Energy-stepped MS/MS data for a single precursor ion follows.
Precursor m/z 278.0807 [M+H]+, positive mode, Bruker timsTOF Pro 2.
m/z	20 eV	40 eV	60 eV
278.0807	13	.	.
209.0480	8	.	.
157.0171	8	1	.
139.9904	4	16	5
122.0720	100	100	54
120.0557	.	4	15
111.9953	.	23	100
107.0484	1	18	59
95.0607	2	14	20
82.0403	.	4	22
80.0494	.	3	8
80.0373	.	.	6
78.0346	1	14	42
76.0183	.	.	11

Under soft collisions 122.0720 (C6H8N3+) leads; under hard collisions 111.9953 (C5H3ClN+) leads.
fragments: 139.9904 C6H3ClNO+, 122.0720 C6H8N3+, 120.0557 C6H6N3+, 111.9953 C5H3ClN+, 95.0607 C5H7N2+, 82.0403 C3H4N3+, 78.0346 C5H4N+, 76.0183 C5H2N+
formula: C12H12ClN5O
smiles: O=C(NC1(c2nnc[nH]2)CCC1)c1ccc(Cl)cn1
